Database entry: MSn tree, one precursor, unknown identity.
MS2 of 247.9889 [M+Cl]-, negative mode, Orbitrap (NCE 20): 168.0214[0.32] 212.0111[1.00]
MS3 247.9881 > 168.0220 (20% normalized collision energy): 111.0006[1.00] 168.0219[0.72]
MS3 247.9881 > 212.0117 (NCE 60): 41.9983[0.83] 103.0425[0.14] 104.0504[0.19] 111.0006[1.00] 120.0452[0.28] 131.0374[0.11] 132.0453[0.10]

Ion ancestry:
C9H8Cl2NO3- -(CHClO2)-> C8H7ClNO-
C9H8Cl2NO3- -(ClH)-> C9H7ClNO3-
Formula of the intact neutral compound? C9H8ClNO3
Compound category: Organic acids and derivatives / Carboxylic acids and derivatives
Propose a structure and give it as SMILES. O=C(O)CNC(=O)c1ccc(Cl)cc1
Compound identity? 2-[(4-chlorophenyl)carbonylamino]acetic acid
